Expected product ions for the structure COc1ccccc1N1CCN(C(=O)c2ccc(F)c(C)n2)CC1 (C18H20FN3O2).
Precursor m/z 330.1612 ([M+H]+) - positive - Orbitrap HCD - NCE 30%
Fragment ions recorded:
{"masses": [128.050,150.091,156.045,181.077,207.093,287.119,312.151,330.161],
 "heights": [0.03,0.13,0.06,1.00,0.45,0.43,0.07,0.14],
 "annotation": ["","C9H12NO+","","C9H10FN2O+","C11H12FN2O+","C16H16FN2O2+","C18H19FN3O+","C18H21FN3O2+"]}
